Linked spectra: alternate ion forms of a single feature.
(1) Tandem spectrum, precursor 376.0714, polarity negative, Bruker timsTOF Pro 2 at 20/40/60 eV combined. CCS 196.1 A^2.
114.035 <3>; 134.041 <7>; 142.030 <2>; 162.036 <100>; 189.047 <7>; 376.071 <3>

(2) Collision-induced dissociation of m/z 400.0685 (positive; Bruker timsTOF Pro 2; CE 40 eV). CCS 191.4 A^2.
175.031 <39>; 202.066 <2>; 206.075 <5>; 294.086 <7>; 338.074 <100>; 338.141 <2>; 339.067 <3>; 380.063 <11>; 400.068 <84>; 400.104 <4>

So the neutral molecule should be 377.0787 from 376.0714 as [M-H]-, 377.0793 from 400.0685 as [M+Na]+.
Question: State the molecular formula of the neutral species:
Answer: C18H11F4N3O2
Question: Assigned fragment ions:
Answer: from the [M+Na]+ precursor, 380.063 C18H10F3N3NaO2+; 338.074 C18H10F2N3O2+
Question: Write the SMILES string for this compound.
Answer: O=C(Nc1ccccc1C(F)(F)F)c1nn(-c2ccc(F)cc2)ccc1=O
Question: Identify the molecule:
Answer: 1-(4-fluorophenyl)-4-oxo-N-[2-(trifluoromethyl)phenyl]-1,4-dihydropyridazine-3-carboxamide
